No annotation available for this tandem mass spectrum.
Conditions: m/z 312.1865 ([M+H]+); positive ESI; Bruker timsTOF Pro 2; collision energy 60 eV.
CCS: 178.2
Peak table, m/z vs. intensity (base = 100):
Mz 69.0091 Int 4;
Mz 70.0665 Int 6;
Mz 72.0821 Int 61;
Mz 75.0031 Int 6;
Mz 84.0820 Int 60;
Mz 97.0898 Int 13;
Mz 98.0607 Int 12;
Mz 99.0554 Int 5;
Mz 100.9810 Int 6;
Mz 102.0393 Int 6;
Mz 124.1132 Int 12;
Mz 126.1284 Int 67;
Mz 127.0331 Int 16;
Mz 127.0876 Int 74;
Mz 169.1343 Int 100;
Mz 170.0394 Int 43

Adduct [M+H]+ -> M = 312.1865 - 1.0073 = 311.1792 Da
With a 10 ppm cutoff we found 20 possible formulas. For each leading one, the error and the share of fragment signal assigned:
C14H25N5OS +4.0 ppm, 84%
C16H23F2N3O -5.4 ppm, 71%
C12H27FN3O3P +5.8 ppm, 83%
C11H21N9O2 -8.3 ppm, 71%
C16H26ClN3O +8.9 ppm, 71%
Parsimony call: C14H25N5OS (+4.0 ppm, RDBE 5) beats C12H27FN3O3P, which covers the fragments equally but needs more heteroatom kinds.
Key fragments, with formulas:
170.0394 C6H8N3OS+, loss of C8H18N2
169.1343 C9H17N2O+, loss of C5H9N3S
127.0876 C6H11N2O+, loss of C8H15N3S
127.0331 C5H7N2S+, loss of C9H19N3O
126.1284 C8H16N+, loss of C6H10N4OS
84.0820 C5H10N+, loss of C9H16N4OS
72.0821 C4H10N+, loss of C10H16N4OS
Candidate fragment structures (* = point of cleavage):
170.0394 *C(=O)Nc1nnc(C(C)C)s1
169.1343 *C(=O)NCC(CC)N1CCCC1
127.0331 *c1nnc(C(C)C)s1
126.1284 *CC(CC)N1CCCC1
Compound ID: 3-[5-(propan-2-yl)-1,3,4-thiadiazol-2-yl]-1-[2-(pyrrolidin-1-yl)butyl]urea; molecular formula C14H25N5OS; SMILES c1(C(C)C)nnc(NC(=O)NCC(CC)N2CCCC2)s1
